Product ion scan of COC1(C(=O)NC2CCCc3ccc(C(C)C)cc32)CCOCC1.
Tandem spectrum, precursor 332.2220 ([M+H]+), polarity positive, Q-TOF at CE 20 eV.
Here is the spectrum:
98.061	160	C5H8NO+
115.076	105	C6H11O2+
128.071	163	C6H10NO2+
131.086	50	C10H11+
160.097	262	C7H14NO3+
173.133	999	C13H17+
300.197	24	C19H26NO2+
332.223	69	C20H30NO3+
Ion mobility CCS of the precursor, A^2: 183.7
